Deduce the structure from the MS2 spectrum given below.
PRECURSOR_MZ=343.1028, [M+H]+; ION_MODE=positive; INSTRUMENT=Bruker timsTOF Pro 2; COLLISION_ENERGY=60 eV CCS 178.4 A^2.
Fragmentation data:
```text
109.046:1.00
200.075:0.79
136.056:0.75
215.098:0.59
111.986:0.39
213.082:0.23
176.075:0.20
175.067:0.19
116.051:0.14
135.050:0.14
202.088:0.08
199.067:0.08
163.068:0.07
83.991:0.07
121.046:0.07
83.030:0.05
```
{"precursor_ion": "C17H16FN4OS+", "formula": "C17H15FN4OS", "rdbe": "12", "smiles": "O=C(c1cscn1)N1CCCC1c1nc(-c2ccccc2F)c[nH]1", "name": "4-{2-[4-(2-fluorophenyl)-1H-imidazol-2-yl]pyrrolidine-1-carbonyl}-1,3-thiazole"}
